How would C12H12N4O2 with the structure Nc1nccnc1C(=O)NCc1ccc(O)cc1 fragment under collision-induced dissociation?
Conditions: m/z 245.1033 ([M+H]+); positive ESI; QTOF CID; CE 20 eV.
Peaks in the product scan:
short (below 5%): [96.0553 151.0618]
medium (5-30%): [94.0401]
tall (above 30% of base peak): [107.0494 122.0352 139.0620 245.1037]
Ion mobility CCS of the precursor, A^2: 163.0
